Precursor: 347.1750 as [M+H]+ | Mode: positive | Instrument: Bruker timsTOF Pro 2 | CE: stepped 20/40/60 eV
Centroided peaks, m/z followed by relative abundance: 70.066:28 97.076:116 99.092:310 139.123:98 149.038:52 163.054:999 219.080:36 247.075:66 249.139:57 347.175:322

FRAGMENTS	247.075 C9H15N2O4S+, 163.054 C5H11N2O2S+, 139.123 C8H15N2+, 99.092 C5H11N2+, 97.076 C5H9N2+
FORMULA	C14H26N4O4S
GROUPS	carboxylic acid, tertiary amine, sulfonamide, piperazine
SMILES	N1(S(=O)(=O)N2CCN(C(C(=O)O)C3CC3)CC2)CCN(C)CC1
